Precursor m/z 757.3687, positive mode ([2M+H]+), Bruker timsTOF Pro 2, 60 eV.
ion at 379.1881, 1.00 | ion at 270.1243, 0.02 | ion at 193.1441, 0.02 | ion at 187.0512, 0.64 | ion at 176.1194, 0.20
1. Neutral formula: C20H22N6O2
2. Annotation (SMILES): Cc1ccc(N2CCCC(NC(=O)c3ccc(-n4cc[nH]c4=O)cc3)C2)nn1
